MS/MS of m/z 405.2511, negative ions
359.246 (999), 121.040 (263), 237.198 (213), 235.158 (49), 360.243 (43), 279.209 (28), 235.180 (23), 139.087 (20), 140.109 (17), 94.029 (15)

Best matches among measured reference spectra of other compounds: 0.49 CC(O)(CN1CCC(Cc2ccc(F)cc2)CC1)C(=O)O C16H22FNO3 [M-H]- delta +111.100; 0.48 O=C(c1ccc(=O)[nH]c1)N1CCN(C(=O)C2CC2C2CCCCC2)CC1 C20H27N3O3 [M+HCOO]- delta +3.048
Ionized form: [M+HCOO]-
Neutral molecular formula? C20H32N4O2
Best-matching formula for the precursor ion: C21H33N4O4-
Product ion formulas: 359.246 C20H31N4O2-, 237.198 C14H25N2O-, 121.040 C6H5N2O-
Annotated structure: CC1CN(C(=O)CCc2c[nH]cn2)CC1CNC(=O)CC1CCCCC1
Instrument: Bruker timsTOF Pro 2
CE: stepped 20/40/60 eV
CCS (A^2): 200.1
